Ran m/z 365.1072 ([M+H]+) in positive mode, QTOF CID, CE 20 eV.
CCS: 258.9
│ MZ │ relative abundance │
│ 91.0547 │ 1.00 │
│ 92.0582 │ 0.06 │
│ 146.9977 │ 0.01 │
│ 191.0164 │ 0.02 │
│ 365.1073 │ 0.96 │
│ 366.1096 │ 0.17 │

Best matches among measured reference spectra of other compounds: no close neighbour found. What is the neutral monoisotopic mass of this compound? 364.0994. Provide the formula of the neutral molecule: C19H16N4O2S. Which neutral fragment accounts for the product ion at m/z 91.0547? C12H10N4O2S. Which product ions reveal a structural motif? 91.0547 = benzyl/tropylium. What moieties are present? sulfonamide, benzene ring. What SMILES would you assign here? O=S(=O)(Nc1nncn1Cc1ccccc1)c1cccc2ccccc12.
